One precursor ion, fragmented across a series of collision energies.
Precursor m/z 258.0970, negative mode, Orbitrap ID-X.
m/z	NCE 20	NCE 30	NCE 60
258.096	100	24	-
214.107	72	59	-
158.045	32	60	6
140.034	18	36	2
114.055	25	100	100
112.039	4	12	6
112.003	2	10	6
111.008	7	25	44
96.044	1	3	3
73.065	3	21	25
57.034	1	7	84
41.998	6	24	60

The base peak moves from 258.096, C11H16NO6-, at the lowest energy to 114.055, C5H8NO2-, at the highest.
- What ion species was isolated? [M-H]-
- For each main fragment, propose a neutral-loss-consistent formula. 214.107 C10H16NO4-, 158.045 C6H8NO4-, 140.034 C6H6NO3-, 114.055 C5H8NO2-, 112.039 C5H6NO2-, 112.003 C4H2NO3-, 111.008 C5H3O3-, 73.065 C4H9O-
- Predicted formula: C11H17NO6
- Proposed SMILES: CC(C)(C)OC(=O)N1CCC(C(=O)O)C1C(=O)O
